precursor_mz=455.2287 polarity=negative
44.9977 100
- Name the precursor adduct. [M+HCOO]-
- Formula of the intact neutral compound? C22H34O7
- Which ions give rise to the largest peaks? 44.9977 CHO2-
- Compound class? Lipids and lipid-like molecules > Prenol lipids
- NP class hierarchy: Terpenoids; Diterpenoids
- Enter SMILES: CC(=O)OC1CC23CC(C)(O)C(CCC2C(C)(O)C2C4OC4C(C)(C)C12O)C3O
- Identity: Rhodojaponin II
- Instrument: Orbitrap ID-X
- Energy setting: 30% (normalized)
